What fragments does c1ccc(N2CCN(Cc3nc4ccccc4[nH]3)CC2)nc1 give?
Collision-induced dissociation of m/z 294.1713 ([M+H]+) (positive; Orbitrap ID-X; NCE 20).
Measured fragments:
INTENSE (30-100%): 121.076,164.118,176.118,294.172
FAINT (0-5%): 131.060,147.092
